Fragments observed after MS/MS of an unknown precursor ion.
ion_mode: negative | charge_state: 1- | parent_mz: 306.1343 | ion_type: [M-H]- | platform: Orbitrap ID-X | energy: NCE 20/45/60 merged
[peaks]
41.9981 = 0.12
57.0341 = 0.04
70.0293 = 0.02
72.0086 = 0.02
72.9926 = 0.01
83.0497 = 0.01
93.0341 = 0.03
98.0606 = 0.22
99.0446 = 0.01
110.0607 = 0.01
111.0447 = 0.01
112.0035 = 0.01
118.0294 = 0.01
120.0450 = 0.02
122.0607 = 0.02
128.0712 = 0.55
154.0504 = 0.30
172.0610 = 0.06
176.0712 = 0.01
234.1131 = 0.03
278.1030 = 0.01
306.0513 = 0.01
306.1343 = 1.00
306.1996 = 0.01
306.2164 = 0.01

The [M-H]- assignment implies a neutral mass of 306.1343 + 1.0073 = 307.1416 Da.
Candidates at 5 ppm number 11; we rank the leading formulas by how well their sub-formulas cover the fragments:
C16H21NO5 -1.3 ppm, 100%
C14H23F2NO2S -0.6 ppm, 99%
C9H18FN7O4 +3.7 ppm, 99%
C10H22N5O4P +2.1 ppm, 98%
Result: C16H21NO5 (-1.3 ppm, RDBE 7). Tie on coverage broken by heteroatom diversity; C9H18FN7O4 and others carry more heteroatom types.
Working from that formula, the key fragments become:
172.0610 C7H10NO4-, loss of C9H10O
154.0504 C7H8NO3-, loss of C9H12O2
128.0712 C6H10NO2-, loss of C10H10O3
98.0606 C5H8NO-, loss of C11H12O4
57.0341 C3H5O-, loss of C13H15NO4
41.9981 CNO-, loss of C15H20O4; cyanate
Substructures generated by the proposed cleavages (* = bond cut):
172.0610 *NC(=O)C1CC(C)C(C(=O)O)O1
154.0504 *NC(=O)C1CC(C)C(C(*)=O)O1
128.0712 *NC(=O)C1CC(C)C(*)O1
The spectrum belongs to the C16H21NO5 compound c1cccc(CNC(=O)C2CC(C)C(C(=O)O)O2)c1OCC.
